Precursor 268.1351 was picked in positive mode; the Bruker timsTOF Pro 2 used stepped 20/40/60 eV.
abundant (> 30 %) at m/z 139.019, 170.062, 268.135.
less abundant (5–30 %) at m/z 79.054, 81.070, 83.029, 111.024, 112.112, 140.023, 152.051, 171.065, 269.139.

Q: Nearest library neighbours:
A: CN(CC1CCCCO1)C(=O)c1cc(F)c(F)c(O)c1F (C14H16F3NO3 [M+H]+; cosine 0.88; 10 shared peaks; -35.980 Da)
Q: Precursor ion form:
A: [M+H]+
Q: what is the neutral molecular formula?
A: C14H18FNO3
Q: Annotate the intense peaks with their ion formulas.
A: 170.062 C8H9FNO2+; 152.051 C8H7FNO+; 139.019 C7H4FO2+; 112.112 C7H14N+; 111.024 C6H4FO+; 83.029 C5H4F+; 81.070 C6H9+; 79.054 C6H7+
Q: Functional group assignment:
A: amide, phenol, alcohol, benzene ring, aryl fluoride
Q: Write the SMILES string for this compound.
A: C1CC(O)CCC1N(C)C(=O)c1ccc(O)cc1F
